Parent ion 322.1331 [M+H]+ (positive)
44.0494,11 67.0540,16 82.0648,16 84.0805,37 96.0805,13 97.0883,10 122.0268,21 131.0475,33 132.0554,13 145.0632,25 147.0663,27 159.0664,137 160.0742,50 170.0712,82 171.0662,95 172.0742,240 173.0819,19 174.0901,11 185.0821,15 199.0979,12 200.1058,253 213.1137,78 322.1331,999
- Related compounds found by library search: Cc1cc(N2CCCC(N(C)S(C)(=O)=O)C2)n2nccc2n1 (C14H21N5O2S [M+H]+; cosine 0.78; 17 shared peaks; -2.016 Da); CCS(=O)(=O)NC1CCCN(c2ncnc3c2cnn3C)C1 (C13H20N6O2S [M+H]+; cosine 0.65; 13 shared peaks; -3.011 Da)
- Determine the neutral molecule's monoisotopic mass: 321.1259
- Which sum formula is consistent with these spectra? C14H19N5O2S
- What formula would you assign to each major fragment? 213.1137 C12H13N4+, 172.0742 C9H8N4+, 171.0662 C9H7N4+, 170.0712 C10H8N3+, 160.0742 C8H8N4+, 159.0664 C8H7N4+, 131.0475 C7H5N3+, 84.0805 C5H10N+
- Any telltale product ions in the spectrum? 84.0805 = tetrahydropyridinium (piperidine type)
- Substructure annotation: sulfonamide; pyridine; piperidine; pyrimidine
- Compound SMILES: c1nc(N2CCCC(N(C)S(C)(=O)=O)C2)c2ccncc2n1
- Which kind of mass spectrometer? Orbitrap ID-X
- Which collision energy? NCE 20/45/60 merged
